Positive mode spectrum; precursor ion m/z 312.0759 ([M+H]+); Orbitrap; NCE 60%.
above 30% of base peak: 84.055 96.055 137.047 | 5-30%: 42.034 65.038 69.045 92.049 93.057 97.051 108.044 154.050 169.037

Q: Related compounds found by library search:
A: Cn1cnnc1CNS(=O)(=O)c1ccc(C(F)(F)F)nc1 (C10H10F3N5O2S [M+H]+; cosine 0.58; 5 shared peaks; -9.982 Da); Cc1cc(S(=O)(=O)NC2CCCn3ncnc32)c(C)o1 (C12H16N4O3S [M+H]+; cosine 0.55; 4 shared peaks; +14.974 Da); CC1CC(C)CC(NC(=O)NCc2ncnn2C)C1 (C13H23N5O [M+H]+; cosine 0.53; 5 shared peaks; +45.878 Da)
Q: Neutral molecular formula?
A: C11H13N5O4S
Q: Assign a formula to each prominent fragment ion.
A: 137.047 C7H7NO2+; 108.044 C6H6NO+; 97.051 C3H5N4+; 96.055 C4H6N3+; 93.057 C6H7N+; 92.049 C6H6N+; 84.055 C3H6N3+
Q: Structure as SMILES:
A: Cc1ncc(S(=O)(=O)NCc2nncn2C)cc1C(=O)O
